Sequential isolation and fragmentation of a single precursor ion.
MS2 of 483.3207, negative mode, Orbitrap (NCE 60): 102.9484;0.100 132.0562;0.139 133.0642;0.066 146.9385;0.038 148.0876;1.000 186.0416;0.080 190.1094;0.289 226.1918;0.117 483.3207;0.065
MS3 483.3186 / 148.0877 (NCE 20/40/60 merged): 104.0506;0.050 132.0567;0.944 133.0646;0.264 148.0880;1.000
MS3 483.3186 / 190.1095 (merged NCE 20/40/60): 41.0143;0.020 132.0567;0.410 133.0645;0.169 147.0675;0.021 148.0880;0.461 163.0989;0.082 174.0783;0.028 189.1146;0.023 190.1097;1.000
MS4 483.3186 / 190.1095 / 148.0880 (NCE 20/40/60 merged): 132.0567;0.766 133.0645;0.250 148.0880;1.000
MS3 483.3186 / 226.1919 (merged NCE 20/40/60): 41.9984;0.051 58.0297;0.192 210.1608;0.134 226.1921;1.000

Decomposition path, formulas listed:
C25H39N8O2-, minus C17H29N5O2 gives C8H10N3-
C25H39N8O2-, minus C16H27N3O2 gives C9H12N5-, minus CH2N2 gives C8H10N3-
C25H39N8O2-, minus C13H15N5O gives C12H24N3O-
Which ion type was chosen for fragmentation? [M-H]-. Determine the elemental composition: C25H40N8O2. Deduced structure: O=C1C(Nc2ncnc3cc(C(C)(C)C)nn23)CCN1C1CCC(NC(C)(C)C)CC1NC(C)=O.
